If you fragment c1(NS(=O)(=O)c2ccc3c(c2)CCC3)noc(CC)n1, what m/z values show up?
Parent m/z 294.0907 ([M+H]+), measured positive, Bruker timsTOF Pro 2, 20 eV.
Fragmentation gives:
ABUNDANT (30-100%): 117.071 [C9H9+], 174.104, 294.091 [C13H16N3O3S+]
LESS ABUNDANT (5-30%): 132.082, 159.092, 181.033 [C9H9O2S+], 220.055 [C10H10N3OS+], 228.114, 238.065 [C10H12N3O2S+], 276.081 [C13H14N3O2S+]
